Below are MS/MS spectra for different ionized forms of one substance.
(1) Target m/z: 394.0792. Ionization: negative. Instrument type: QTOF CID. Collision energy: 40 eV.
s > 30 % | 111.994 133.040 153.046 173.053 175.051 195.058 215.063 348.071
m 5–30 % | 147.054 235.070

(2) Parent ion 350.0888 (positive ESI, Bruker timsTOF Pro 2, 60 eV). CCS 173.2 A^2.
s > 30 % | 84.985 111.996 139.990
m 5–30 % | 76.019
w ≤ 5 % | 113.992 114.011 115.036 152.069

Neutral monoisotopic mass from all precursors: 349.0810 from 394.0792 as [M+HCOO]-; 349.0815 from 350.0888 as [M+H]+.
Formula: C14H15ClF3N3O2
Which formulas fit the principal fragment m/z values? from the [M+H]+ precursor, 139.990 C6H3ClNO+
Translate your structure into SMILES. CC(=O)NC1CCC(C(F)(F)F)N(C(=O)c2ccncc2Cl)C1
